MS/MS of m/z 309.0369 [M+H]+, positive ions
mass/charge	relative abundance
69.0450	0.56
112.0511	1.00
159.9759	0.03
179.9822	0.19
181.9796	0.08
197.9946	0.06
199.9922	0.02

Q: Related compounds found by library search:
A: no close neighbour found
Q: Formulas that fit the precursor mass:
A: C10H8ClF3N4O2 (+2.7 ppm), C9H16F3O2PS2 (+4.8 ppm), C9H18ClFO4S2 (-7.4 ppm); 85 CHNOPSFCl formulas within 10 ppm
Q: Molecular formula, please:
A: C10H8ClF3N4O2
Q: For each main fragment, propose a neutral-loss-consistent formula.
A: 197.9946 C6H4ClF3NO+, 179.9822 C6H2ClF3N+, 112.0511 C4H6N3O+
Q: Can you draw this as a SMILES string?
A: Cn1nc(Cn2cc(C(F)(F)F)cc(Cl)c2=O)[nH]c1=O
Q: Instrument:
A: Bruker timsTOF Pro 2
Q: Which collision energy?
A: 60 eV
Q: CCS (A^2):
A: 164.3
